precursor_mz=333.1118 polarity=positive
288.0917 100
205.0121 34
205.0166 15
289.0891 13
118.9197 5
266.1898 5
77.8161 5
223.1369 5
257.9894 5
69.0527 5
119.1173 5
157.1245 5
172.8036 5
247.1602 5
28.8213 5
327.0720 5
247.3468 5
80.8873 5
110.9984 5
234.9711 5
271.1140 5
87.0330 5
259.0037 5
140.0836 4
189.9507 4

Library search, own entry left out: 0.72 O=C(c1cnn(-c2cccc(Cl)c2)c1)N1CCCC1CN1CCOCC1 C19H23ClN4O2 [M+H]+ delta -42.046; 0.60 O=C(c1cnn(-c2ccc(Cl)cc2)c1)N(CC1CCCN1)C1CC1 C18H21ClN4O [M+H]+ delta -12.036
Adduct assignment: [M+H]+
Candidate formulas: C16H17ClN4O2 (+1.6 ppm), C11H22F2N2O3S2 (+1.6 ppm), C10H21FN2O7S (-2.5 ppm), C14H18F6S (+3.6 ppm), C15H22Cl2N2O2 (-3.9 ppm); 81 CHNOPSFCl formulas within 10 ppm
Write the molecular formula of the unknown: C16H17ClN4O2
Structure, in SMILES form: NC(=O)C1(NC(=O)c2ccn(-c3ccccc3Cl)n2)CCCC1
Which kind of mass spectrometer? Bruker timsTOF Pro 2
Collision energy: stepped 20/40/60 eV
Collision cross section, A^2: 255.0
